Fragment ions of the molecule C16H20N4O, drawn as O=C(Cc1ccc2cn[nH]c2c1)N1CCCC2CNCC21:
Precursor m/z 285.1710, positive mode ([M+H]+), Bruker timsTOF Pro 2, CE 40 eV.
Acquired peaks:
{77.0391 = 3 C6H5+, 84.0811 = 5 C5H10N+, 98.0970 = 8 C6H12N+, 110.0968 = 25 C7H12N+, 125.1079 = 2 C7H13N2+, 127.1237 = 47 C7H15N2+, 131.0611 = 100 C8H7N2+, 159.0557 = 3 C9H7N2O+, 285.1723 = 4 C16H21N4O+}
